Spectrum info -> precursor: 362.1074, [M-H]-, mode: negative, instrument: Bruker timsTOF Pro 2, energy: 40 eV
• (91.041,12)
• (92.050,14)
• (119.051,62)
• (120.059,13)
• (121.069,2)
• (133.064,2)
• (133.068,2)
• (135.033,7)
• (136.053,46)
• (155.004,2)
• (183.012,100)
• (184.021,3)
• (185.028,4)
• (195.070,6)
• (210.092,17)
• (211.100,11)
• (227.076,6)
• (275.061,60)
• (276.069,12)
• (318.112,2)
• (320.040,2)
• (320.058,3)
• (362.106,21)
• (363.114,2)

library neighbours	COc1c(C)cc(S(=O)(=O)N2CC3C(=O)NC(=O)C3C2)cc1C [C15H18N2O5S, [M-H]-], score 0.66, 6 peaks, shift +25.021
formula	C18H21NO5S
smiles	O=S(=O)(Nc1cccc(C(=O)O)c1)c1cc(C)c(C)cc1OCCC
